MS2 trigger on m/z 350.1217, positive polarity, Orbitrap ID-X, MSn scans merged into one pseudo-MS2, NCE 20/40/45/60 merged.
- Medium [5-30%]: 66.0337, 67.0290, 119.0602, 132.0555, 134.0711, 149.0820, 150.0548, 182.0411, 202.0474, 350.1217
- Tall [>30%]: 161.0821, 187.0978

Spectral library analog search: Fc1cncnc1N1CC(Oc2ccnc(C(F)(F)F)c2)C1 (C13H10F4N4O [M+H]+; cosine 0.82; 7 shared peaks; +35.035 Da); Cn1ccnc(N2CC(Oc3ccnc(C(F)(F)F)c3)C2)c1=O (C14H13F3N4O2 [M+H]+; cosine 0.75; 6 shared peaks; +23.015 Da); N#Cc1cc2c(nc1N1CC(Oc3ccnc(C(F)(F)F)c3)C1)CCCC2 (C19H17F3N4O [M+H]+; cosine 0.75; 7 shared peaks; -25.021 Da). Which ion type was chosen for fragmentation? [M+H]+. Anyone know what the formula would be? C16H14F3N5O. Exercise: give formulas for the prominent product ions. 187.0978 C10H11N4+, 161.0821 C8H9N4+, 66.0337 C4H4N+. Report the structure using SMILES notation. Cc1cc(N2CC(Oc3ccnc(C(F)(F)F)c3)C2)n2nccc2n1.
